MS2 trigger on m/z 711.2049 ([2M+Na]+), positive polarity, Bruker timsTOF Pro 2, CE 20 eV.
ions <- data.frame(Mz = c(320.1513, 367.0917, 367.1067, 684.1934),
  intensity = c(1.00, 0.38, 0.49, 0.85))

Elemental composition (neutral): C14H15F3N4O3.
